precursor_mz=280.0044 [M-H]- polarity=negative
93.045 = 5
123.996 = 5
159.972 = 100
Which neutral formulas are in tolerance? C6H14F2NO3PS2 (-1.4 ppm), C10H4F5NO3 (+1.9 ppm), C12H9Cl2N3O (-2.1 ppm), C7H6ClF2N5O3 (-3.7 ppm); 23 CHNOPSFCl formulas within 5 ppm
Which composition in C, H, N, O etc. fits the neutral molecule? C12H9Cl2N3O
Fragmentation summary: 159.972 C6H4Cl2N-, 123.996 C6H3ClN-, 93.045 C5H5N2-
SMILES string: O=C(Nc1cccnc1)Nc1cc(Cl)ccc1Cl
Instrument: Orbitrap ID-X, MSn scans merged into one pseudo-MS2
Which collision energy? NCE 15/20/40/60 merged
